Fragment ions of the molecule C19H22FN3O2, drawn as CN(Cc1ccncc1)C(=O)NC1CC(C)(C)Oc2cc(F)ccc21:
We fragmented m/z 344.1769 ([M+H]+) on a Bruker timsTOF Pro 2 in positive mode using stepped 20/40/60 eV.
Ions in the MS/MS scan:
109.046=14
121.077=43
125.040=23
151.056=10
165.090=11
166.098=55
179.088=100
344.178=56
